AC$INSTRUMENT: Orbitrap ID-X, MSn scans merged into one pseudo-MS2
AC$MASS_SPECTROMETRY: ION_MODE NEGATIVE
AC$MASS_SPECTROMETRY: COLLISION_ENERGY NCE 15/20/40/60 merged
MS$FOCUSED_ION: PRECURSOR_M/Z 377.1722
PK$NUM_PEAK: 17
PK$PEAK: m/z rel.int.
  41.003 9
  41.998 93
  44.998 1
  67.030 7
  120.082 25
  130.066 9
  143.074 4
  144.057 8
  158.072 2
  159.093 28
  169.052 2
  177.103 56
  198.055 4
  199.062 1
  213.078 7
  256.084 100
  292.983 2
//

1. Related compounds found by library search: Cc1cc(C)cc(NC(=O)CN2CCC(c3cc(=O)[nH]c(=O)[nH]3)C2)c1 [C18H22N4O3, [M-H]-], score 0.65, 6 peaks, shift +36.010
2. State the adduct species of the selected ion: [M-H]-
3. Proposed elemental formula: C20H22N6O2
4. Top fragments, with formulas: 256.084 C12H10N5O2-; 177.103 C10H13N2O-; 159.093 C10H11N2-; 144.057 C8H6N3-; 130.066 C9H8N-; 120.082 C8H10N-; 41.998 CNO-; 41.003 C2HO-
5. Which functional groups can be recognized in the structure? amide; urea; benzene ring; pyridine; imidazole
6. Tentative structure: C(=O)(NCC(=O)Nc1c(C)cccc1C)NCc1ccnc(-n2ccnc2)c1
